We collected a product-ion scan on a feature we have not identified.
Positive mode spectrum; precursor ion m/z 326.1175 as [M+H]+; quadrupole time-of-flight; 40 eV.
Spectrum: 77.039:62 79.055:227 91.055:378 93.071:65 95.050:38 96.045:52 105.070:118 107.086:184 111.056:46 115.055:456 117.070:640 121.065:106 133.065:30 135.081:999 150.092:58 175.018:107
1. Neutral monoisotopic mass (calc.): 325.1096
2. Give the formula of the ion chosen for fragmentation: C14H20N3O4S+
3. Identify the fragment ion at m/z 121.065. C8H9O+
4. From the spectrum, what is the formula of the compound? C14H19N3O4S
5. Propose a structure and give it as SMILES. Cc1cc(CNS(=O)(=O)N2CCCC2c2ccc(C)o2)on1
